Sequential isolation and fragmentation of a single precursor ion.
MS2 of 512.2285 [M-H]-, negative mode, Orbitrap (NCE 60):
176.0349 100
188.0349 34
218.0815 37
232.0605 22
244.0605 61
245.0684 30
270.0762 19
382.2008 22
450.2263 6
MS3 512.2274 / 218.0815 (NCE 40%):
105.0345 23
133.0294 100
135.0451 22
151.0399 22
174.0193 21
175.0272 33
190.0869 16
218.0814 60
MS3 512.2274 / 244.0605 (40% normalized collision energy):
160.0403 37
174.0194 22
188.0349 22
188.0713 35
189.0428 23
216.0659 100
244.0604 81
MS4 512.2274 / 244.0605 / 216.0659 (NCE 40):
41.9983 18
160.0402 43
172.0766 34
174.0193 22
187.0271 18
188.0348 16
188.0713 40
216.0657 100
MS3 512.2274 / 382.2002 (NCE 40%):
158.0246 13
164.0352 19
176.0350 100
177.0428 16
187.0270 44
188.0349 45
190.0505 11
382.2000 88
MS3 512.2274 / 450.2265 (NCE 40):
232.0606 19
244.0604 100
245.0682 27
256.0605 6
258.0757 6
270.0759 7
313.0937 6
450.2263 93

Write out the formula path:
C28H34NO8-, minus C16H22O5 gives C12H12NO3-
C28H34NO8-, minus C15H24O4 gives C13H10NO4-, minus CO gives C12H10NO3-
C28H34NO8-, minus C5H6O4 gives C23H28NO4-
C28H34NO8-, minus CH2O3 gives C27H32NO5-
Question: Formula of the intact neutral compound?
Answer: C28H35NO8
Question: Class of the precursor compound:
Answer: Organic acids and derivatives > Carboxylic acids and derivatives > Amino acids, peptides, and analogues
Question: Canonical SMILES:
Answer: CC(C)=CCCC1(C)Oc2cc3c(c4c2C2C(O4)C(C)(O)CCC21)CN(C(CCC(=O)O)C(=O)O)C3=O
